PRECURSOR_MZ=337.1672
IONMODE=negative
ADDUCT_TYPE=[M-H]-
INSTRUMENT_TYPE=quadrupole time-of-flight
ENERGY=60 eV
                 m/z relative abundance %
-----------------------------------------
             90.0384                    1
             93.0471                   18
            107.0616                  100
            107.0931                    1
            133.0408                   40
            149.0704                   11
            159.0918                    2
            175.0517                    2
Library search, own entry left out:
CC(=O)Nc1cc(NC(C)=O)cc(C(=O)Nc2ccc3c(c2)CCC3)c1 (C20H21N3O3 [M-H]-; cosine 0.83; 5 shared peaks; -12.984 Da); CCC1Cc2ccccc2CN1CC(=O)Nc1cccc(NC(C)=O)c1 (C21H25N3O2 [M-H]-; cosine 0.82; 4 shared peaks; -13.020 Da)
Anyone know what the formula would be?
C19H22N4O2
Structural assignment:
CC(=O)Nc1cccc(NC(=O)C2CCN(c3ccccn3)CC2)c1
